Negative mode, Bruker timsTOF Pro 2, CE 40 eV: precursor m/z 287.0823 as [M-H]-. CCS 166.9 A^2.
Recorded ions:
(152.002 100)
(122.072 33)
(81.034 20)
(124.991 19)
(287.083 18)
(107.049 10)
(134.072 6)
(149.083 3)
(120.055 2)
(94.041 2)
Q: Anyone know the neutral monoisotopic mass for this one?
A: 288.0890
Q: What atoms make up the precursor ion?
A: C13H12ClN6-
Q: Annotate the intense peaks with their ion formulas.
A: 152.002 C6H3ClN3-, 124.991 C5H2ClN2-, 122.072 C6H8N3-, 107.049 C5H5N3-, 81.034 C3H3N3-
Q: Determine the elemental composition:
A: C13H13ClN6
Q: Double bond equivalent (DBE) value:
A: 10
Q: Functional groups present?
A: aniline nitrogen, nitrile, pyridine, piperidine, aryl chloride
Q: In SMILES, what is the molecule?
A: N#Cc1nc(N2CCCC(c3nnc[nH]3)C2)ccc1Cl
